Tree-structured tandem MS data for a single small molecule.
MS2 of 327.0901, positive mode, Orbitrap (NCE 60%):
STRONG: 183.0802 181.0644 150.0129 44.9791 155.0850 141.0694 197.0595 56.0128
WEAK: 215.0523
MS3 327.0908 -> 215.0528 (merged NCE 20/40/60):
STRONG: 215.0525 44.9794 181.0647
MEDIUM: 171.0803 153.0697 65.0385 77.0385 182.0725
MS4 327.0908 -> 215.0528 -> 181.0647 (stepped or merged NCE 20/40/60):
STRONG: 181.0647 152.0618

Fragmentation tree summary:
C16H15N4O2S+ -(C3H4N4O)-> C13H11OS+ -(H2S)-> C13H9O+
{"adduct": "[M+H]+", "formula": "C16H14N4O2S", "smiles": "Cn1nnnc1SCC(=O)c1ccc(Oc2ccccc2)cc1"}
